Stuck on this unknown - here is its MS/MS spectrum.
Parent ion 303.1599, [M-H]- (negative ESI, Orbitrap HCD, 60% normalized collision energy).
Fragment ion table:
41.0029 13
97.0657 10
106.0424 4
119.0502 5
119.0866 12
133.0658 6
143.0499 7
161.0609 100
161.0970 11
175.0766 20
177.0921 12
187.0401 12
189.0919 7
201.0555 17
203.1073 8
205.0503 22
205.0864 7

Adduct [M-H]- -> M = 303.1599 + 1.0073 = 304.1672 Da
13 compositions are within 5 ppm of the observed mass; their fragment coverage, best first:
C18H24O4 -0.9 ppm, 100%
C9H23F3N6S +4.9 ppm, 52%
C16H26F2OS -0.2 ppm, 44%
C8H22F2N6O4 +0.4 ppm, 41%
Result: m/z 205.0503 explained (C11H9O4-, C18H24O4); not explained (C9H23F3N6S).
Top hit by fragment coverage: C18H24O4 [-0.9 ppm, RDBE 7]
Which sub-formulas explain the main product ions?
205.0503 C11H9O4-, loss of C7H14
201.0555 C12H9O3-, loss of C6H14O
177.0921 C11H13O2-, loss of C7H10O2
175.0766 C11H11O2-, loss of C7H12O2
161.0609 C10H9O2-, loss of C8H14O2
119.0866 C9H11-, loss of C9H12O4
41.0029 C2HO-, loss of C16H22O3
For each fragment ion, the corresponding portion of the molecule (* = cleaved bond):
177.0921 *Cc1cc(O)c(CCCC)c(O)c1*
161.0609 *c1cc(O)c(CCCC)c(O)c1*
Structural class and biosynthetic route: Shikimates and Phenylpropanoids / Coumarins / Isocoumarins
The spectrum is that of (R)-7-butyl-6,8-dihydroxy-3-[(3E)-pent-3-en-1-yl]-3,4-dihydroisochromen-1-one, C18H24O4, SMILES CC=CCCC1Cc2cc(O)c(CCCC)c(O)c2C(=O)O1.
